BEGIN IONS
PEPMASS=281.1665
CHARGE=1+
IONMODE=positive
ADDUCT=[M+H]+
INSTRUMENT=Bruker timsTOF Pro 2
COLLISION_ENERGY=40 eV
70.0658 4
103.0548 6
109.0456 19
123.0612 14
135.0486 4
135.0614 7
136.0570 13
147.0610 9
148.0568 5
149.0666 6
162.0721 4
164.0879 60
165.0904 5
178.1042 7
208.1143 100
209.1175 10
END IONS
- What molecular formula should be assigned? C15H21FN2O2
- Enter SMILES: CC(C(=O)N(C)C)N1CCOC(c2cccc(F)c2)C1
- Assigned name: 2-[2-(3-fluorophenyl)morpholin-4-yl]-N,N-dimethylpropanamide
